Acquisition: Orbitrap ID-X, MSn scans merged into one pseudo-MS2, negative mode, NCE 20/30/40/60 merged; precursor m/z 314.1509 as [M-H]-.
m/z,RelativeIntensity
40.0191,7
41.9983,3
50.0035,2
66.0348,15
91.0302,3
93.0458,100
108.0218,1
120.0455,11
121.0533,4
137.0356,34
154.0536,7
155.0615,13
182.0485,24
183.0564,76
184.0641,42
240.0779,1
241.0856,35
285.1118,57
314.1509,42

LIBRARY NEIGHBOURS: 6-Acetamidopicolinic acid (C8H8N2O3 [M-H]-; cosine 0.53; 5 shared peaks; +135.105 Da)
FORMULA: C17H21N3O3
FRAGMENTS: 285.1118 C15H15N3O3-, 183.0564 C11H7N2O-, 93.0458 C5H5N2-
SMILES: CCOc1ccc(Nc2ncccc2C(=O)NCC(C)O)cc1
